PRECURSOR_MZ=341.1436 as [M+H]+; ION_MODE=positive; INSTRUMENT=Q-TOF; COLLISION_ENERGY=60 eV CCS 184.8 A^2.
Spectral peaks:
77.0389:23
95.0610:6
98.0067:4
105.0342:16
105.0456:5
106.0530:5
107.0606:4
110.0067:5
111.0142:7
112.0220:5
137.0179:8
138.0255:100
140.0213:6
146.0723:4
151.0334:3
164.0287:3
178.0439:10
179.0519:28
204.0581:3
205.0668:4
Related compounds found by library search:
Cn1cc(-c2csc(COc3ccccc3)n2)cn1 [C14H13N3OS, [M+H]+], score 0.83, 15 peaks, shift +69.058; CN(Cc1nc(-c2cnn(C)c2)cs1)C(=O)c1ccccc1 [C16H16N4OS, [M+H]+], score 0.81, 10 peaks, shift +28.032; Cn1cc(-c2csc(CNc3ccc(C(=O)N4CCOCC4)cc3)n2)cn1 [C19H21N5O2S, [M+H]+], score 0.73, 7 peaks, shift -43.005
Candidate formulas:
C18H20N4OS (+1.6 ppm), C13H24O10 (-1.8 ppm), C12H22F2N4O3S (-5.1 ppm), C22H22ClF (-9.1 ppm); 60 CHNOPSFCl formulas within 10 ppm
State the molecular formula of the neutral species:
C18H20N4OS
Assign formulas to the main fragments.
204.0581 C10H10N3S+, 178.0439 C8H8N3S+, 164.0287 C7H6N3S+, 151.0334 C7H7N2S+, 105.0342 C7H5O+, 77.0389 C6H5+
Suggested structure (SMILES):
CCCC(NC(=O)c1ccccc1)c1nc(-c2cnn(C)c2)cs1
